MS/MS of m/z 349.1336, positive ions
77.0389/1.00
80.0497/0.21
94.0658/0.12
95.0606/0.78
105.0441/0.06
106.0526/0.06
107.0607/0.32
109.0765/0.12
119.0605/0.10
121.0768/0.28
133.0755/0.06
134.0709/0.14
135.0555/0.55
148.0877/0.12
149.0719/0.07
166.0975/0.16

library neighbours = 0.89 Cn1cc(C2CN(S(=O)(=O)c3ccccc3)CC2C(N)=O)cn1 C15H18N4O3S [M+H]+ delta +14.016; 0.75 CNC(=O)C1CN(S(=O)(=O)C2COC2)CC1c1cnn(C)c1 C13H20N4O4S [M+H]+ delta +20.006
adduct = [M+H]+
formula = C16H20N4O3S
fragments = 135.0555 C7H7N2O+, 121.0768 C7H9N2+, 107.0607 C6H7N2+, 95.0606 C5H7N2+, 77.0389 C6H5+
diagnostic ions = 77.0389 = phenyl
rdbe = 9
smiles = CNC(=O)C1CN(S(=O)(=O)c2ccccc2)CC1c1cnn(C)c1
name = (3R,4S)-1-(benzenesulfonyl)-N-methyl-4-(1-methyl-1H-pyrazol-4-yl)pyrrolidine-3-carboxamide
instrument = Bruker timsTOF Pro 2
collision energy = 60 eV
ccs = 180.6
